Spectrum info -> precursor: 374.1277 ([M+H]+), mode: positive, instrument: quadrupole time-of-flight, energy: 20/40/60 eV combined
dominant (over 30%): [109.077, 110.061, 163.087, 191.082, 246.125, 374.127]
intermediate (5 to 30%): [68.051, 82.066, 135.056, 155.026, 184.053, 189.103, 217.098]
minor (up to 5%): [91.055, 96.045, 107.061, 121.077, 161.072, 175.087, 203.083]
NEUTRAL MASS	373.1193
FORMULA	C19H20ClN3O3
FRAGMENTS	246.125 C13H16N3O2+, 189.103 C11H13N2O+, 184.053 C9H11ClNO+, 163.087 C9H11N2O+, 135.056 C7H7N2O+, 110.061 C6H8NO+, 109.077 C6H9N2+, 82.066 C5H8N+
NAME	1-[2-(2-chlorophenoxy)ethyl]-N-methyl-5-oxo-N-(pyridin-3-yl)pyrrolidine-3-carboxamide
SMILES	C1(=O)CC(C(=O)N(C)c2cccnc2)CN1CCOc1ccccc1Cl
